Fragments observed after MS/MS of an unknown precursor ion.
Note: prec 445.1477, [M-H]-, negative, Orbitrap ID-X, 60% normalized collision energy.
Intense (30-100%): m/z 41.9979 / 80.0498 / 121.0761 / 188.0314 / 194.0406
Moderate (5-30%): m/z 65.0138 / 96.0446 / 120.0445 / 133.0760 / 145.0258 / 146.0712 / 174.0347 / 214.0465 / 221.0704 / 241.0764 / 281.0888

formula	C22H21F3N4O3
smiles	O=C(NCc1ccco1)c1cc(C2CCN(C(=O)c3cccc(C(F)(F)F)c3)CC2)[nH]n1
